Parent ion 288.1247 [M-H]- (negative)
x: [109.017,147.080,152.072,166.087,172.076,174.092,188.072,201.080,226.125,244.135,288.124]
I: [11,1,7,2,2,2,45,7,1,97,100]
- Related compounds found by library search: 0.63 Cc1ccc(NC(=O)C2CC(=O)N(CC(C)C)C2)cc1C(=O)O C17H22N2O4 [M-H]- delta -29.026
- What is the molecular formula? C16H19NO4
- Which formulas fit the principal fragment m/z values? 244.135 C15H18NO2-; 201.080 C12H11NO2-; 188.072 C11H10NO2-; 152.072 C8H10NO2-; 109.017 C5H3NO2-
- Structure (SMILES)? CC(C)C(C(=O)O)N1C(=O)C2C3C=CC(C4CC34)C2C1=O
- MS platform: Bruker timsTOF Pro 2
- CE: 20 eV
- CCS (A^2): 169.0
